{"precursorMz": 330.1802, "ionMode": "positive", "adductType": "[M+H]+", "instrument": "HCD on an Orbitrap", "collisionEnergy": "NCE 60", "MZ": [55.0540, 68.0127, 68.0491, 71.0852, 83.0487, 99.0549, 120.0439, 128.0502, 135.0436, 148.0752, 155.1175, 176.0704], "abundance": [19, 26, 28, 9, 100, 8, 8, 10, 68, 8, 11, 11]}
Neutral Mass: 329.1739
Precursor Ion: C18H24N3O3+
Fragments: 83.0487 C5H7O+; 68.0491 C4H6N+; 68.0127 C3H2NO+
Formula: C18H23N3O3
Rdbe: 9
Groups: amide; ketone; benzene ring
Smiles: CC1(C)CC(=O)CC(=NNC(=O)CCC(=O)Nc2ccccc2)C1
